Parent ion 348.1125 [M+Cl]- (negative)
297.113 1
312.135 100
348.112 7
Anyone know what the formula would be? C17H19N3O3. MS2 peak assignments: 312.135 C17H18N3O3-. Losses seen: ClH (hydrogen chloride) to 312.135. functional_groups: amide; methoxy; benzene ring; indole. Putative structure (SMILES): c1c(OC)c(OC)cc2cc(C(=O)NCCn3cccc3)[nH]c12. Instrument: Orbitrap ID-X. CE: NCE 15.
